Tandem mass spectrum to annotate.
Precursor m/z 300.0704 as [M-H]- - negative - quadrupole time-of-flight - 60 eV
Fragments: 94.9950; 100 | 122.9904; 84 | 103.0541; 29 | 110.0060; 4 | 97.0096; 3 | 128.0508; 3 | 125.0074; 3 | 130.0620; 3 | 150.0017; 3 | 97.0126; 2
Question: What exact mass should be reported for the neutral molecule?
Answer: 301.0773
Question: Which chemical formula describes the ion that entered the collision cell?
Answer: C16H14NO3S-
Question: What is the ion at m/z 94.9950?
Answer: C5H3S-
Question: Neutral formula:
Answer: C16H15NO3S
Question: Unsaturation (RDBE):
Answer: 10
Question: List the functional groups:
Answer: carboxylic acid; amide; benzene ring; thiophene
Question: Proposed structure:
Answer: O=C(O)c1cccc2c1CN(C(=O)Cc1ccsc1)CC2
